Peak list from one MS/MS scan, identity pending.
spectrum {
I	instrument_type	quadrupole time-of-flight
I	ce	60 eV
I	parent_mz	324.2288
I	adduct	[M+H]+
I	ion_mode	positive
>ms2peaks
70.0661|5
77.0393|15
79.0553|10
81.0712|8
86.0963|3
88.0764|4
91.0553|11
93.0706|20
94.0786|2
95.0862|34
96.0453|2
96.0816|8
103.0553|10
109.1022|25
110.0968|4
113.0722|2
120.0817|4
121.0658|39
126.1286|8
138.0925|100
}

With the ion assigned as [M+H]+, the free molecule has mass 324.2288 - 1.0073 = 323.2215.
Q: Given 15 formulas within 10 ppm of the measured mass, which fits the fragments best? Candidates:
C10H29N9OS -0.2 ppm, 33%
C17H29N3O3 +2.0 ppm, 100%
C15H26FN7 -5.7 ppm, 53%
Peak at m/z 138.0925: consistent with C8H12NO+ from C17H29N3O3, impossible for C15H26FN7.
Taking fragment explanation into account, C17H29N3O3 ranks highest (+2.0 ppm; RDBE 5).
Reading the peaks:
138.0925 C8H12NO+, loss of C9H18N2O2
121.0658 C8H9O+, loss of C9H21N3O2
109.1022 C8H13+, loss of C9H17N3O3
95.0862 C7H11+, loss of C10H19N3O3
93.0706 C7H9+, loss of C10H21N3O3
Annotated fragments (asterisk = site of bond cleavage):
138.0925 *C12CCCCC1NC(=O)C2
The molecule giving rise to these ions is C1(=O)CC2(NC(=O)NC3CC(C)(C)OC3(C)C)CCCCC2N1 (C17H29N3O3).
